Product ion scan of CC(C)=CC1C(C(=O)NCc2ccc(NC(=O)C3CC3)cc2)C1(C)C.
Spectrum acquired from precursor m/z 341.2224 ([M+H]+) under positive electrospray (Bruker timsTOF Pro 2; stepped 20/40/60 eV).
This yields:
INTENSE, > 30 %: 106.066 [C7H8N+] 174.092 [C11H12NO+]. MODERATE, 5–30 %: 168.139 [C10H18NO+] 341.223 [C21H29N2O2+]. FAINT, ≤ 5 %: 123.117 [C9H15+] 151.112 [C10H15O+] 162.092 [C10H12NO+] 217.098 [C12H13N2O2+].
